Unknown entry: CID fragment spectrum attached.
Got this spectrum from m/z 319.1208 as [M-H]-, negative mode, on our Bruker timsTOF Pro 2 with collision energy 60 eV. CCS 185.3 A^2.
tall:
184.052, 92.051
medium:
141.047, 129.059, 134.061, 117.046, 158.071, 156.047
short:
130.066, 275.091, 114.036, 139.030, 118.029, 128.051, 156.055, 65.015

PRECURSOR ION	C18H15N4O2-
FRAGMENTS	184.052 C10H6N3O-, 141.047 C9H5N2-, 92.051 C6H6N-
FORMULA	C18H16N4O2
RDBE	13
GROUPS	amide; benzene ring; pyrazole
SMILES	N(C(=O)c1ccc(NC(C)=O)cc1)c1ccc(-c2cc[nH]n2)cc1
NAME	4-acetamido-N-[4-(1H-pyrazol-3-yl)phenyl]benzamide
